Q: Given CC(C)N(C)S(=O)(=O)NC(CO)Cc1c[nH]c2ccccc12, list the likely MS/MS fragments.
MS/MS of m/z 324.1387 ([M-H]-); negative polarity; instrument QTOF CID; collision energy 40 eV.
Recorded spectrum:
63.964	7
64.971	7
77.966	4
78.974	32
79.958	2
79.982	5
109.008	44
121.992	3
130.066	6
136.043	2
151.055	100
154.066	3
156.069	2
157.077	27
169.077	2
171.092	2
Ion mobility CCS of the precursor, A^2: 178.1
